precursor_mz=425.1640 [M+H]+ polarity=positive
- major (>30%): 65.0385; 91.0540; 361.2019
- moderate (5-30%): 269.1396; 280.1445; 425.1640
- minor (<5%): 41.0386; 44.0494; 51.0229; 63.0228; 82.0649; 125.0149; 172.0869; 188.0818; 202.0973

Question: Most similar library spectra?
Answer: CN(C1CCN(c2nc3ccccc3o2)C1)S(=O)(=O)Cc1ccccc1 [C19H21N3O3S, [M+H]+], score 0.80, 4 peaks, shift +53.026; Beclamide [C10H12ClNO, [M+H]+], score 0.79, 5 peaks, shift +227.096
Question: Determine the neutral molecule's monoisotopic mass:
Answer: 424.1569
Question: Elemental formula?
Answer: C22H24N4O3S
Question: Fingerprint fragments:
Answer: 91.0540 = benzyl/tropylium
Question: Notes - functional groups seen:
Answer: nitrile; sulfonamide; benzene ring; pyridine; pyrrolidine
Question: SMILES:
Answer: N#Cc1cc2c(nc1N1CC3CN(S(=O)(=O)Cc4ccccc4)CC3C1)CCOC2
Question: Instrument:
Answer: Orbitrap ID-X, MSn scans merged into one pseudo-MS2
Question: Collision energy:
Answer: stepped or merged NCE 20/30/40/60
